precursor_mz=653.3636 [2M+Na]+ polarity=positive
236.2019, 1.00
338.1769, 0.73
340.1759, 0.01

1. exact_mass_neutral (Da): 315.1868
2. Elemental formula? C16H29NO3S
3. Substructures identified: amide; sulfone
4. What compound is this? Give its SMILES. CC(CS(C)(=O)=O)N(C)C(=O)C1CCCC2CCCCC21
5. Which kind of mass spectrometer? Bruker timsTOF Pro 2
6. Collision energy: 60 eV
7. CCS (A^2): 248.4
